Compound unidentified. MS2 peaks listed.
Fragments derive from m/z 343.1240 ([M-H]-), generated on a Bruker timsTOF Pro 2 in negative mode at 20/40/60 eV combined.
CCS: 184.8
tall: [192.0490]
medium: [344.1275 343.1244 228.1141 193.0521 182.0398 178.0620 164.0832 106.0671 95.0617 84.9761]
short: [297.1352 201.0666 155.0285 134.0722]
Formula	C17H20N4O2S
Rdbe	10
Smiles	Cc1ccc(NC(=O)C2CSCN2C(=O)c2cc(C)nn2C)cc1
